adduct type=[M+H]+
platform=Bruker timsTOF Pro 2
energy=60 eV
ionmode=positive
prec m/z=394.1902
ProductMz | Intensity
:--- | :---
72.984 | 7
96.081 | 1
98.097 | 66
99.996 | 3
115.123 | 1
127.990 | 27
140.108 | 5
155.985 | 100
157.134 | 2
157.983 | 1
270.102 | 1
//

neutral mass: 393.1819
precursor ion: C20H29ClN3O3+
fragments: 155.985 C6H3ClNO2+; 140.108 C8H14NO+; 127.990 C5H3ClNO+; 99.996 C4H3ClN+; 98.097 C6H12N+
formula: C20H28ClN3O3
rdbe: 8
groups: amide, pyridine, piperidine, aryl chloride
smiles: CC(=O)N1CCC(CNC(=O)c2cnc(OC3CCCCC3)c(Cl)c2)CC1
